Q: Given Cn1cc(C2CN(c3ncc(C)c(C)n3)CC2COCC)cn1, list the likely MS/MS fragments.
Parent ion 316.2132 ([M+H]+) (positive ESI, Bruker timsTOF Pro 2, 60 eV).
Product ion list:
>30% at m/z 136.088 [C7H10N3+],107.061 [C6H7N2+],95.062 [C5H7N2+],228.125 [C12H14N5+].
5-30% at m/z 80.050 [C5H6N+],94.066 [C6H8N+],109.077 [C6H9N2+],148.087 [C8H10N3+].
